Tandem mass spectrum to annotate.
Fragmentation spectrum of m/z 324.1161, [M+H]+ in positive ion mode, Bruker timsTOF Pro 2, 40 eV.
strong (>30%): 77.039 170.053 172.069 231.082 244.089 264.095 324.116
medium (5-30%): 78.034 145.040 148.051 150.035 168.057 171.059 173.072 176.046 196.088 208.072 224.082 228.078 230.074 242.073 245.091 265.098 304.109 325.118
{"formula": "C15H15F2N3O3", "groups": "ester; methoxy; benzene ring", "name": "methyl 3-[difluoro(phenoxy)methyl]-5H,6H,7H,8H-[1,2,4]triazolo[4,3-a]pyridine-7-carboxylate", "smiles": "COC(=O)C1CCn2c(nnc2C(F)(F)Oc2ccccc2)C1"}
